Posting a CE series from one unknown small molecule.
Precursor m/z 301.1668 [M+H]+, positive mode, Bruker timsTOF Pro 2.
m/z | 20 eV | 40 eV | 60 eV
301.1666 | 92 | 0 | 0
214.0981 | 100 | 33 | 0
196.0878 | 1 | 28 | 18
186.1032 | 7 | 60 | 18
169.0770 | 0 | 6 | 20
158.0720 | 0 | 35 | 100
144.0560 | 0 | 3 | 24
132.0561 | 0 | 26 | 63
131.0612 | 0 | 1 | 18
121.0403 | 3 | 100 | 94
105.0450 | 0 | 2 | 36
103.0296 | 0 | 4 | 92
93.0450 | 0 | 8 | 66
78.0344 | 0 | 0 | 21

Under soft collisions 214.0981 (C12H12N3O+) leads; under hard collisions 158.0720 (C9H8N3+) leads.
Give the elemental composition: C16H20N4O2. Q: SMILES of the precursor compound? N#Cc1cccnc1N1CCCC(C(=O)N2CCOCC2)C1.
